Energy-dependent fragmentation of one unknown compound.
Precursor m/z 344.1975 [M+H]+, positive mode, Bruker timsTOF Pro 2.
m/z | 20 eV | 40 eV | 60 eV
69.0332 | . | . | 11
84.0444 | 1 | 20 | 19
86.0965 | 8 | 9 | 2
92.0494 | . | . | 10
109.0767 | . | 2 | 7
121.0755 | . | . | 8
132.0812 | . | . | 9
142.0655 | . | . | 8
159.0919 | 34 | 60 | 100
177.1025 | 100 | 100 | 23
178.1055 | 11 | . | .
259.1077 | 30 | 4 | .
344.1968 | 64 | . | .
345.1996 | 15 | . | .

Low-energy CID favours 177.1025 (C10H13N2O+), whereas high-energy CID favours 159.0919 (C10H11N2+).
formula	C19H25N3O3
smiles	CC(C)CN1CC(C(=O)Nc2ccccc2N2CCCC2=O)CC1=O
